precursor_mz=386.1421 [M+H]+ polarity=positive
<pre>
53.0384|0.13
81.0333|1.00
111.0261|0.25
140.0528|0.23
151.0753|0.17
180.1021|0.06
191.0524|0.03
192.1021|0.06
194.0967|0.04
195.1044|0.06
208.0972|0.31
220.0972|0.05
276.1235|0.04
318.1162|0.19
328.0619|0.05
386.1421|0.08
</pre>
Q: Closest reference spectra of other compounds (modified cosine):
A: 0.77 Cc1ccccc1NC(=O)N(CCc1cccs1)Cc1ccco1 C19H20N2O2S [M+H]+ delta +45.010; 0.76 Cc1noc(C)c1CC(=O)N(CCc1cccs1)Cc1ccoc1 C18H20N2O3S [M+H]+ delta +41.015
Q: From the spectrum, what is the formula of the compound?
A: C21H23NO4S
Q: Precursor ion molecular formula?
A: C21H24NO4S+
Q: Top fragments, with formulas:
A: 318.1162 C17H20NO3S+, 208.0972 C11H14NO3+, 140.0528 C7H10NS+, 111.0261 C6H7S+, 81.0333 C5H5O+
Q: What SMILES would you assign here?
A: COc1ccc(CC(=O)N(CCc2cccs2)Cc2ccco2)cc1OC
Q: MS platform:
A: Orbitrap ID-X
Q: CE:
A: NCE 20/30/60 merged
